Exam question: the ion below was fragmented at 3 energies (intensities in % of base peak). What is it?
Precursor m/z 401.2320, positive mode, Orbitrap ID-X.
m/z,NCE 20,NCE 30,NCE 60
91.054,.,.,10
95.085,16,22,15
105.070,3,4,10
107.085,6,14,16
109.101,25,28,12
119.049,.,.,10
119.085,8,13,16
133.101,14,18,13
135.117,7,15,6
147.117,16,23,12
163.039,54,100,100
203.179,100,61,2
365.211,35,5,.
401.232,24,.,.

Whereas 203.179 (C15H23+) is the most intense fragment under gentle conditions, 163.039 (C9H7O3+) prevails under harsh ones.
Q: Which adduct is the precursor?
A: [M+H]+
Q: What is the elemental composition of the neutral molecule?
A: C24H32O5
Q: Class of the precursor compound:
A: Coumarins and derivatives
Q: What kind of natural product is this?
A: Shikimates and Phenylpropanoids; Coumarins; Simple coumarins
Q: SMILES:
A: c1(=O)ccc2ccc(OCC3C(C)(O)CCC4C(C)(C)C(O)CCC34C)cc2o1
Q: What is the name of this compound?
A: 7-[(2,6-dihydroxy-2,5,5,8a-tetramethyl-3,4,4a,6,7,8-hexahydro-1H-naphthalen-1-yl)methoxy]chromen-2-one
